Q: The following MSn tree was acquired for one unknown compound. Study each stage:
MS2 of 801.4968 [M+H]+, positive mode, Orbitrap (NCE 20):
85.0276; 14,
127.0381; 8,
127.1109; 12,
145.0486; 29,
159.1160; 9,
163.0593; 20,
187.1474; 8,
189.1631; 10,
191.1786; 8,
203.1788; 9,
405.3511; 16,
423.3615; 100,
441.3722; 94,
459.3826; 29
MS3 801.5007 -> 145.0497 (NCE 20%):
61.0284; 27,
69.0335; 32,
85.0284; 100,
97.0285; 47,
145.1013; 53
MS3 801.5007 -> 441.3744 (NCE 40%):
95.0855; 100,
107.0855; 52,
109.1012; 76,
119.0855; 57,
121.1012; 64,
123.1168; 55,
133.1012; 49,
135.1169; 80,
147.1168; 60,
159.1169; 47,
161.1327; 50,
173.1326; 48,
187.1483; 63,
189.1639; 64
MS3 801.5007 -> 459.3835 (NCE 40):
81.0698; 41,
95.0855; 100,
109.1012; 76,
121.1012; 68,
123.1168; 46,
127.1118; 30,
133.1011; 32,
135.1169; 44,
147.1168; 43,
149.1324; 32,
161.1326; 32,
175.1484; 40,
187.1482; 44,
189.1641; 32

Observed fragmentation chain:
C42H73O14+ -(C36H64O10)-> C6H9O4+
C42H73O14+ -(C12H24O12)-> C30H49O2+
C42H73O14+ -(C12H22O11)-> C30H51O3+
What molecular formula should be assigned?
C42H72O14
Can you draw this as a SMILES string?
CC(CCC(O)C(C)(C)O)C1CCC2(C)C3CC=C4C(CCC(OC5OC(COC6OC(CO)C(O)C(O)C6O)C(O)C(O)C5O)C4(C)C)C3(C)C(O)CC12C
Name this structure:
Mogroside II-A2
